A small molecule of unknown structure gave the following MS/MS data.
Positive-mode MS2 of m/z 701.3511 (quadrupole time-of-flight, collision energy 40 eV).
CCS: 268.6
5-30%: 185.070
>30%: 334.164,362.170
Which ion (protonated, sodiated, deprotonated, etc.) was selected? [2M+Na]+. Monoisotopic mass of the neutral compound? 339.1808. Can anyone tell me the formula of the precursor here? C34H42N14NaO2+. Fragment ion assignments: 362.170 C17H21N7NaO+. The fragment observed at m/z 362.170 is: C17H21N7NaO+. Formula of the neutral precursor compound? C17H21N7O. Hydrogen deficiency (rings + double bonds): 11. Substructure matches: amide, benzene ring, pyrazole. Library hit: N-(1-tert-butyl-1H-pyrazol-4-yl)-2-(5-phenyl-2H-1,2,3,4-tetrazol-2-yl)propanamide. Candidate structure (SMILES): CC(C(=O)Nc1cnn(C(C)(C)C)c1)n1nnc(-c2ccccc2)n1.
